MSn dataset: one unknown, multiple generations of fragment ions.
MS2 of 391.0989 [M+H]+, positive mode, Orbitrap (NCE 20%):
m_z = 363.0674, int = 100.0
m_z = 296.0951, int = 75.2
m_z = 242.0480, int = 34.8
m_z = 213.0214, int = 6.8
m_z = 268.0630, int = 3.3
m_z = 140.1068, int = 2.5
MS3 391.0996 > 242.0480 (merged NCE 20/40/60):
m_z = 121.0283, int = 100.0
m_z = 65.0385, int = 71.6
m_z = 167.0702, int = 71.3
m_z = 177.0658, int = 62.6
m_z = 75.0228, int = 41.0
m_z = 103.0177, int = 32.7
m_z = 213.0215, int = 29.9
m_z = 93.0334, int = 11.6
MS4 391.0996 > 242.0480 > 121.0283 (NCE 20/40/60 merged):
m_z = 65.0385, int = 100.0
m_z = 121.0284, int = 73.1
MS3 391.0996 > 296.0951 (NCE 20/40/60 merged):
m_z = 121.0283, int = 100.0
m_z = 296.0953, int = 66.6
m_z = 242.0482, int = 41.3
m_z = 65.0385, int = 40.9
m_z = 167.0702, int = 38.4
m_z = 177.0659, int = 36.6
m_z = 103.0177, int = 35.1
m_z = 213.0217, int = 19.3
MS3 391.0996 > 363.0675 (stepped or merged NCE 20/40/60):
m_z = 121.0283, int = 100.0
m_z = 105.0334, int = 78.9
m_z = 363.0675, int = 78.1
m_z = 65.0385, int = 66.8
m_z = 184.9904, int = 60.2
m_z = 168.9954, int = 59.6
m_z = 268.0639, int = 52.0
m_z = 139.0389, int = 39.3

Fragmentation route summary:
C15H23N2O6S2+ -(C5H11NO2S)-> C10H12NO4S+ -(C3H7NO2S)-> C7H5O2+
C15H23N2O6S2+ -(CH5NO2S)-> C14H18NO4S+
C15H23N2O6S2+ -(C2H4)-> C13H19N2O6S2+
Write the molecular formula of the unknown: C15H22N2O6S2
Can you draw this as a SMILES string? CCOC(=O)c1cccc(S(=O)(=O)N2CCCC(NS(C)(=O)=O)C2)c1
